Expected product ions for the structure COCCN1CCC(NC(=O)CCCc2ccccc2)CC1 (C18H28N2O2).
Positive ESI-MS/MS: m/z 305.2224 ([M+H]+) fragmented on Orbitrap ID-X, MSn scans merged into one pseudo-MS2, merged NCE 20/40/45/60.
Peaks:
305.2222 100
142.1225 48
230.1540 16
59.0491 12
55.0542 12
110.0963 11
91.0541 11
56.0494 11
147.0803 9
84.0806 7
88.0755 7
129.0698 6
98.0963 5
58.0650 4
82.0650 3
65.0385 3
159.1489 2
114.0912 2
